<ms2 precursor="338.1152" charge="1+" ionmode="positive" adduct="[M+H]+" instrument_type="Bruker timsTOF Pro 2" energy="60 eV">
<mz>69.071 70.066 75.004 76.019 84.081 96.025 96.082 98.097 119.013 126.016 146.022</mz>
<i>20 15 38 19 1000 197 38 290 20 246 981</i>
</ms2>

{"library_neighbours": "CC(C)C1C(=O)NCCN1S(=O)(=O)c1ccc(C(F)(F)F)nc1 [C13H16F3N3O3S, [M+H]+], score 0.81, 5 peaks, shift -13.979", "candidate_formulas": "C13H18F3N3O2S (+2.2 ppm), C13H21FNO6P (-3.3 ppm), C15H17ClFN5O (-7.8 ppm); 71 CHNOPSFCl formulas within 10 ppm", "formula": "C13H18F3N3O2S", "groups": "tertiary amine, sulfonamide, pyridine, pyrrolidine, trifluoromethyl", "smiles": "CN(CCN1CCCC1)S(=O)(=O)c1ccc(C(F)(F)F)nc1", "name": "N-methyl-N-[2-(pyrrolidin-1-yl)ethyl]-6-(trifluoromethyl)pyridine-3-sulfonamide"}
